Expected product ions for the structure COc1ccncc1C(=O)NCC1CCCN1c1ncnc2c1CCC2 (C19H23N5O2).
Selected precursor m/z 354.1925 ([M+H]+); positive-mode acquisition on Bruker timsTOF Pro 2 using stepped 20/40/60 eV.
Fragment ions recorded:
78.034|126; 80.049|24
119.061|41; 136.040|503
148.087|280; 153.066|25
160.088|25; 162.103|34
174.103|45; 202.134|281
233.177|53; 354.193|1000
